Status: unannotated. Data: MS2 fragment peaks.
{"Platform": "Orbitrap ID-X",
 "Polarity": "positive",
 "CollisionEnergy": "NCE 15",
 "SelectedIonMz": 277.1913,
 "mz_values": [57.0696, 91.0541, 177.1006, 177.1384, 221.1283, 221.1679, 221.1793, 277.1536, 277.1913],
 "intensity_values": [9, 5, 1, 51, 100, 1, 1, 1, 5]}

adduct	[M+H]+
formula	C16H24N2O2
smiles	CC(C)(C)OC(=O)N1CCN(Cc2ccccc2)CC1
